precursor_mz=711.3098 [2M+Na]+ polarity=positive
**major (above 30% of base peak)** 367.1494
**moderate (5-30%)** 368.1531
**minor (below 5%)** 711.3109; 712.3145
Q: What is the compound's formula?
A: C16H20N6O3
Q: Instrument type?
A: Bruker timsTOF Pro 2
Q: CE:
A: 20 eV
Q: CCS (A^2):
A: 246.9
